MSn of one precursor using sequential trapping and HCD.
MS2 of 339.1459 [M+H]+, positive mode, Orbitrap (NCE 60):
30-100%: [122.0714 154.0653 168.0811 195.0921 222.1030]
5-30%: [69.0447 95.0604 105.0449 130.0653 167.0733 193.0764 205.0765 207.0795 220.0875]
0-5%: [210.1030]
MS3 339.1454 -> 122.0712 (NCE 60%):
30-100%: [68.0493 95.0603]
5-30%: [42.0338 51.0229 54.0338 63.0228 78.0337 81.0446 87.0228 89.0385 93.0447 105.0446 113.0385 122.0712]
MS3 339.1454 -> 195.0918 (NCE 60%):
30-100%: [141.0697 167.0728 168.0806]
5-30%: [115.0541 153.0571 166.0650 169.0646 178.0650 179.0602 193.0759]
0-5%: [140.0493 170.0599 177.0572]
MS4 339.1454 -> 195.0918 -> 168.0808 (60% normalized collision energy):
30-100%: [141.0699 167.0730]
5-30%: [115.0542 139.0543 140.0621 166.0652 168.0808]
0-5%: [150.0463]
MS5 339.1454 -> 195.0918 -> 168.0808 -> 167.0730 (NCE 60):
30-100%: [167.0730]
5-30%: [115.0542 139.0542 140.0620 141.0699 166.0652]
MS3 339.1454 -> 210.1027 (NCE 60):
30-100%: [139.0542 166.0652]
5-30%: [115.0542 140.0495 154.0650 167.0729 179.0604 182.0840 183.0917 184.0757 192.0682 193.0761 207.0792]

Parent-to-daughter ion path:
C18H19N4O3+ -(C12H11NO3)-> C6H8N3+
C18H19N4O3+ -(C5H8N2O3)-> C13H11N2+ -(CHN)-> C12H10N+ -(H)-> C12H9N+
C18H19N4O3+ -(C5H7NO3)-> C13H12N3+
Which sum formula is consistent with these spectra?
C18H18N4O3
To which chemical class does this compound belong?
Imidazopyridines
Elucidated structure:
O=C(O)CCC(=O)N1CCc2[nH]cnc2C1c1cccc2[nH]ccc12
